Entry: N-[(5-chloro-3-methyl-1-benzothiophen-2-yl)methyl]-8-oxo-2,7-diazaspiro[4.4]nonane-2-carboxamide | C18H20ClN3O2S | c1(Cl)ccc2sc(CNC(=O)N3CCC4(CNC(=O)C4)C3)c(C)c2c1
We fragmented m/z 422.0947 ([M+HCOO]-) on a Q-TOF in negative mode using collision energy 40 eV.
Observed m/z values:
BIG PEAKS (above 30% of base peak): 180.9882 [C9H6ClS-]
MID-SIZE PEAKS (5-30%): 194.0925 [C9H12N3O2-]; 137.0729 [C7H9N2O-]
SMALL PEAKS (below 5%): 235.9914
Collision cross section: 203.7
